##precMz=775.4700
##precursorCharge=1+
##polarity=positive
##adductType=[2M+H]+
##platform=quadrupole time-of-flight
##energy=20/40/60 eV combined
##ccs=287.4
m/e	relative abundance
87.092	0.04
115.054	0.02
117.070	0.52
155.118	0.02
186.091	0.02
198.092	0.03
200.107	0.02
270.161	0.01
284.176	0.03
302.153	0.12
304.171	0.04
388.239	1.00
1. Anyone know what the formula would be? C25H29N3O
2. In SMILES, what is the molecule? O=C(CCCc1c[nH]c2ccccc12)N1CCN(CC=Cc2ccccc2)CC1
